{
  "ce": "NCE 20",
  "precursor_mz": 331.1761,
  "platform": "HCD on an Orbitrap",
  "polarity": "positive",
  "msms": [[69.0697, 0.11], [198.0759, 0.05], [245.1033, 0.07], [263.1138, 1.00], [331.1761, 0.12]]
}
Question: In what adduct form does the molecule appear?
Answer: [M+H]+
Question: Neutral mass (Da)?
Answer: 330.1692
Question: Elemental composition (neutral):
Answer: C17H22N4O3
Question: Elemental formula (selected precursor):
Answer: C17H23N4O3+
Question: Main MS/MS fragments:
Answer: 263.1138 C12H15N4O3+; 245.1033 C12H13N4O2+; 69.0697 C5H9+
Question: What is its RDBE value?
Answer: 9
Question: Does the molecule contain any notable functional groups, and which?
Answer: amide; pyrazole
Question: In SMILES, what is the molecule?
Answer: C1(c2nc(C(=O)Nc3ccnn3C(C)C3CC3)co2)CCOCC1
